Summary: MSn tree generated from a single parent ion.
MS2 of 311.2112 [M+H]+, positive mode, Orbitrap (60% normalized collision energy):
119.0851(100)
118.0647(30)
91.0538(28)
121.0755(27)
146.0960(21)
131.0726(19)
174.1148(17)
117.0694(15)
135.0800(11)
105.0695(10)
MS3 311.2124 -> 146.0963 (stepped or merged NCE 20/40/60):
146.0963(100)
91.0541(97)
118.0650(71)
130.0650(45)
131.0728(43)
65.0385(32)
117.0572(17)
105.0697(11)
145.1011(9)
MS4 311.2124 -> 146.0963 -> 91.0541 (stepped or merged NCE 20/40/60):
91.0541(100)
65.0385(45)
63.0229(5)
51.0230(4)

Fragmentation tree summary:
C20H27N2O+ -(C10H15NO)-> C10H12N+ -(C3H5N)-> C7H7+
formula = C20H26N2O
smiles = Cc1ccc(C(O)CN2CCN(c3ccccc3C)CC2)cc1
name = 1-(4-METHYLPHENYL)-2-[4-(2-METHYLPHENYL)PIPERAZIN-1-YL]ETHAN-1-OL
